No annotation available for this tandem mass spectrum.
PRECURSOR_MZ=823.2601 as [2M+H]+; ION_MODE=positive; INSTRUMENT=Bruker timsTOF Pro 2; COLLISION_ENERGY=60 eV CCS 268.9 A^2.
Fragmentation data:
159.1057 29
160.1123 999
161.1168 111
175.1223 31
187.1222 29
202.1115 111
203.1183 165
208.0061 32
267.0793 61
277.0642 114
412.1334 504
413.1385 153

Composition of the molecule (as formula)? C21H21N3O4S. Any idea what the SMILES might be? Cc1ccc(N2CCCC(NS(=O)(=O)c3ccccc3-c3ccno3)C2=O)cc1.
